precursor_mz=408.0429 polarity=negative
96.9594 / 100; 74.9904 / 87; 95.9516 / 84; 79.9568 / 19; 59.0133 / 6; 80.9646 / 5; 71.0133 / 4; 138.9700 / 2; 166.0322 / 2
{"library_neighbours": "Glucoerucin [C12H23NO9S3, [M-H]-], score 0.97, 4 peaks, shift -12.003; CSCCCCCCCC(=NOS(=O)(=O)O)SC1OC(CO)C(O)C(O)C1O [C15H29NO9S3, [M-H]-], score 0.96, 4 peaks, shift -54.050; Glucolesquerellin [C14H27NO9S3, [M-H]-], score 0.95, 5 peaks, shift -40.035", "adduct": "[M-H]-", "candidate_formulas": "C14H19NO9S2 (+0.1 ppm), C10H15F3N3O9P (+0.9 ppm), C12H16ClF4N3O4S (+3.8 ppm), C10H19Cl2FN5O5P (+4.1 ppm); 118 CHNOPSFCl formulas within 5 ppm", "formula": "C14H19NO9S2", "fragments": "96.9594 HO4S-, 95.9516 O4S-, 74.9904 C2H3OS-", "class": "Organooxygen compounds", "np_class": "Amino acids and Peptides / Amino acid glycosides / Glucosinolates", "smiles": "O=S(=O)(O)ON=C(Cc1ccccc1)SC1OC(CO)C(O)C(O)C1O", "name": "Glucotropaeolin", "reported_from": "Lepidium sativum, Lepidium meyenii, among others", "instrument": "Orbitrap ID-X", "collision_energy": "NCE 60%"}
